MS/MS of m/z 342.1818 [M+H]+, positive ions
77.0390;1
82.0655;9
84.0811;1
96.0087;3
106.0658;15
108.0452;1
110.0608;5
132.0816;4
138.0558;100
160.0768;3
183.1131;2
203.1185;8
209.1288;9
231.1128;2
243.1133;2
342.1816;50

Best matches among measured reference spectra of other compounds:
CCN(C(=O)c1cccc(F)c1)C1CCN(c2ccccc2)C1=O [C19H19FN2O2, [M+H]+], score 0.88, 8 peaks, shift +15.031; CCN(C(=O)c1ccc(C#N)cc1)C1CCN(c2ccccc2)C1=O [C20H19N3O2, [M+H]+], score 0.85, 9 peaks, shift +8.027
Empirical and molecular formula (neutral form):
C19H23N3O3
Structure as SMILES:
CCN(C(=O)c1ncoc1C(C)C)C1CCN(c2ccccc2)C1=O
Name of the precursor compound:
N-ethyl-N-(2-oxo-1-phenylpyrrolidin-3-yl)-5-(propan-2-yl)-1,3-oxazole-4-carboxamide
Instrument:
Bruker timsTOF Pro 2
Which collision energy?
stepped 20/40/60 eV
CCS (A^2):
183.2
